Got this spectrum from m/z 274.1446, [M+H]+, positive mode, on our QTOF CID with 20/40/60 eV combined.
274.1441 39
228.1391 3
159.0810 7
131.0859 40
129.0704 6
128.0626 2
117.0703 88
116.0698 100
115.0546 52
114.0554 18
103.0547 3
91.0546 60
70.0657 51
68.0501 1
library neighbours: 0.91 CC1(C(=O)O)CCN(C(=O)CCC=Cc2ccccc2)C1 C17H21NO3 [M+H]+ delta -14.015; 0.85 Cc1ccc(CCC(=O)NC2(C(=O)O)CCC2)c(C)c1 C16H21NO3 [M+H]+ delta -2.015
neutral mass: 273.1365
candidate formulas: C11H22F3NOS (-0.4 ppm), C16H19NO3 (+3.0 ppm), C14H16FN5 (-6.0 ppm); 14 CHNOPSFCl formulas within 10 ppm
formula: C16H19NO3
fragments: 159.0810 C11H11O+; 131.0859 C10H11+; 117.0703 C9H9+; 116.0698 C5H10NO2+; 115.0546 C9H7+; 114.0554 C5H8NO2+; 91.0546 C7H7+; 70.0657 C4H8N+
diagnostic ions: 91.0546 = benzyl/tropylium, 70.0657 = pyrrolinium (proline/pyrrolidine immonium)
smiles: C=CC(CC(=O)N1CCCC1C(=O)O)c1ccccc1
